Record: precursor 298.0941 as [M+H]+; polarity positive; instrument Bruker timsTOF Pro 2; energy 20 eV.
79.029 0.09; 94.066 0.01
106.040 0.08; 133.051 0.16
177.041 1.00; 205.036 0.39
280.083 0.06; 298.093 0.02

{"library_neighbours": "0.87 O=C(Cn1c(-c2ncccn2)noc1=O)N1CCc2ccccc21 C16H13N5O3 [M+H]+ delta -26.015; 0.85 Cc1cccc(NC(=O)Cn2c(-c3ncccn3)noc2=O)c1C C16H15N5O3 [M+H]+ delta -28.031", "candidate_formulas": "C13H19Cl2F2N (+1.9 ppm), C14H11N5O3 (+2.1 ppm), C13H15NO7 (+6.6 ppm), C14H11F4N3 (-7.0 ppm), C10H17ClFN3O4 (-7.9 ppm); 35 CHNOPSFCl formulas within 10 ppm", "formula": "C14H11N5O3", "fragments": "280.083 C14H10N5O2+, 205.036 C8H5N4O3+, 177.041 C7H5N4O2+, 133.051 C6H5N4+, 79.029 C4H3N2+", "neutral_losses": "H2O (water) to 280.083", "rdbe": "12", "groups": "amide; benzene ring", "smiles": "c1ccccc1NC(=O)Cn1c(-c2cnccn2)noc1=O"}
